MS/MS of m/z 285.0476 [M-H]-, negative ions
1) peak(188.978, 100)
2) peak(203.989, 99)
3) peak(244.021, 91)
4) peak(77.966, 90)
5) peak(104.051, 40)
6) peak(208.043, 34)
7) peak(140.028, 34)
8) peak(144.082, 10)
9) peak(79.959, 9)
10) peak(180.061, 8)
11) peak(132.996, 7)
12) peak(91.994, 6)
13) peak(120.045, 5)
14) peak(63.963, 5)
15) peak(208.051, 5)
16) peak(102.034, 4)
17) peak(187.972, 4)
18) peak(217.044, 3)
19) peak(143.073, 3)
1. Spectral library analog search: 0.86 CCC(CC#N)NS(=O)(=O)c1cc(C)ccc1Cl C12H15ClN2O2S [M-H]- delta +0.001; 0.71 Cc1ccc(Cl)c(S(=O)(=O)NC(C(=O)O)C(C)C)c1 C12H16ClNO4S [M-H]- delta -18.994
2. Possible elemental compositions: C12H15ClN2O2S (+2.1 ppm), C11H15N2O3PS (+2.7 ppm), C18H10N2S (-5.6 ppm), C14H13ClF2O2 (-8.2 ppm); 51 CHNOPSFCl formulas within 10 ppm
3. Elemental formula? C12H15ClN2O2S
4. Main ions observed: 244.021 C10H11ClNO2S-, 203.989 C7H7ClNO2S-, 188.978 C7H6ClO2S-
5. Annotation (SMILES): CCC(CC#N)NS(=O)(=O)c1ccc(C)cc1Cl
6. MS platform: Bruker timsTOF Pro 2
7. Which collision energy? 40 eV
8. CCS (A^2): 160.5
